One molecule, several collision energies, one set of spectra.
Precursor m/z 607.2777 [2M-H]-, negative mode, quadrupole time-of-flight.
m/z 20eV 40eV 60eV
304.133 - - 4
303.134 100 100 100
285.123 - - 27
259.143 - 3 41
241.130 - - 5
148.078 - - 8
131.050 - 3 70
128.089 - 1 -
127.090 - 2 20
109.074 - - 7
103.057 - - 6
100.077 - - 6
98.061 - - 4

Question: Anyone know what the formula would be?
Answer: C16H20N2O4
Question: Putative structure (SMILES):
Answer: CC1(C)C(=O)NCCN1C(=O)CCc1ccccc1C(=O)O
